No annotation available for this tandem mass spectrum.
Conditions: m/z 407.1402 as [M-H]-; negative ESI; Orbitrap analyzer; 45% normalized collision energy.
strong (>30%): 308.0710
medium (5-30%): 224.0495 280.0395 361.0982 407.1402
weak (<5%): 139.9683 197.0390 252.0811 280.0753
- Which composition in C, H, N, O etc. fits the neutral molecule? C18H24N4O5S
- Annotated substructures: ester; amide; piperidine; pyrimidine
- What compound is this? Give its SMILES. CCCCn1c(=O)[nH]c2c(C(=O)N3CCC(C(=O)OCC)CC3)snc2c1=O
